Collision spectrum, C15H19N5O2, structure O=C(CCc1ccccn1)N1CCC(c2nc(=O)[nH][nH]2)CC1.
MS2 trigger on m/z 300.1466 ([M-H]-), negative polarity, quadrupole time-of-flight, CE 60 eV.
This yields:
m/z 104.0509  46, 107.0611  48, 110.0366  52, 123.0432  58, 132.0449  45, 150.0669  31, 165.0773  33, 167.0938  1000.
